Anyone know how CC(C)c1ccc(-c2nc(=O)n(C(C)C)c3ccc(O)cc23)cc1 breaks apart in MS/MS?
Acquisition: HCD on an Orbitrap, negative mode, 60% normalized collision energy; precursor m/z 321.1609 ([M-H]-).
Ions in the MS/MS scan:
strong (>30%): 159.0191 [C8H3N2O2-] 278.1049 [C17H14N2O2-]
medium (5-30%): 133.0161
weak (<5%): 105.0213 263.0816 [C16H11N2O2-] 277.0971 [C17H13N2O2-] 279.1128 [C17H15N2O2-]
